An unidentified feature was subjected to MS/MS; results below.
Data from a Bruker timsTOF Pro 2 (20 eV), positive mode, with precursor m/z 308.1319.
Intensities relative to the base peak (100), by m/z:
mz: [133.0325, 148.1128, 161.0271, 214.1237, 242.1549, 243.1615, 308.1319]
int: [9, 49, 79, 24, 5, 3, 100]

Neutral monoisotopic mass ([M+H]+): 308.1319 - 1.0073 = 307.1246 Da
Formula: C16H21NO3S, +1.3 ppm, RDBE 7 (one of 32 candidates at 10 ppm).
Can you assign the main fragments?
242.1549 C16H20NO+, loss of H2O2S
214.1237 C14H16NO+, loss of C2H6O2S
161.0271 C6H9O3S+, loss of C10H13N
148.1128 C10H14N+, loss of C6H8O3S
133.0325 C5H9O2S+, loss of C11H13NO
Rough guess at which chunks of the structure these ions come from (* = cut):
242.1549 *CCC(C*)CC(=O)N1CC(C)Cc2ccccc21
161.0271 *C(=O)CC1CCS(=O)(=O)C1
148.1128 *N1CC(C)Cc2ccccc21
133.0325 *CC1CCS(=O)(=O)C1
This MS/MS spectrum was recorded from CC1Cc2ccccc2N(C(=O)CC2CCS(=O)(=O)C2)C1, which has the formula C16H21NO3S.
